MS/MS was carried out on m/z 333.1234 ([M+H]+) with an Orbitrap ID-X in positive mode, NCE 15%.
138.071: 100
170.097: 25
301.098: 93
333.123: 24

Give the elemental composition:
C17H17FN2O4
SMILES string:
COC(CNC(=O)Nc1ccc2c(c1)OCO2)c1cccc(F)c1
